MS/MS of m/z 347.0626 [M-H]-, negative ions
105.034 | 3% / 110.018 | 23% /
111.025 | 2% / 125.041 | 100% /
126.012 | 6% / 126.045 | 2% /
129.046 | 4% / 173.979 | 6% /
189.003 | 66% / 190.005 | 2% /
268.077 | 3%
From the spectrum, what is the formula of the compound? C15H13FN4O3S
Unsaturation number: 11
Propose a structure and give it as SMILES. COc1ccc(S(=O)(=O)Nc2cc(-c3ccncc3)n[nH]2)cc1F
Instrument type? Bruker timsTOF Pro 2
Energy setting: 40 eV
CCS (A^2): 179.2
